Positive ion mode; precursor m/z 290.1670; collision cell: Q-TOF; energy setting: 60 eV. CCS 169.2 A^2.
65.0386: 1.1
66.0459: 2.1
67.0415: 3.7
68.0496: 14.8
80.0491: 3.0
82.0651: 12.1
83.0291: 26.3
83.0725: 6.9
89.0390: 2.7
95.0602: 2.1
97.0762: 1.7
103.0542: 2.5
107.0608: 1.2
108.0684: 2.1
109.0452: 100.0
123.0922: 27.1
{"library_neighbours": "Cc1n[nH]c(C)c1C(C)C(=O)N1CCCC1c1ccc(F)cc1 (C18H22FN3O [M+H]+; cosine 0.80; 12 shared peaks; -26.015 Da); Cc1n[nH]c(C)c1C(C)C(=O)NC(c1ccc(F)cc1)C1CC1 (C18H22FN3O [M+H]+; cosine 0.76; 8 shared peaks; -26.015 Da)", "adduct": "[M+H]+", "formula": "C16H20FN3O", "fragments": "123.0922 C7H11N2+; 109.0452 C7H6F+; 83.0725 C5H9N+; 82.0651 C5H8N+; 68.0496 C4H6N+; 67.0415 C4H5N+", "groups": "amide, benzene ring, pyrazole, aryl fluoride", "smiles": "Cc1n[nH]c(C)c1C(C)C(=O)N(C)Cc1ccccc1F"}
